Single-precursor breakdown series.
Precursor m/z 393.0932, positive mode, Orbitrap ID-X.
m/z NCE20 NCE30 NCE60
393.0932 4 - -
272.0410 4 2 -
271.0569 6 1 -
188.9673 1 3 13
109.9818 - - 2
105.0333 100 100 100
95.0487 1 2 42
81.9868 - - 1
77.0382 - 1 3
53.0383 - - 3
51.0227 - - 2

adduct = [M+H]+
fragments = 188.9673 C6H5O3S2+, 105.0333 C7H5O+, 95.0487 C6H7O+
formula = C18H20N2O4S2
smiles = c1sc(C(=O)N2CCC(NC(=O)c3ccccc3)CC2)cc1S(C)(=O)=O
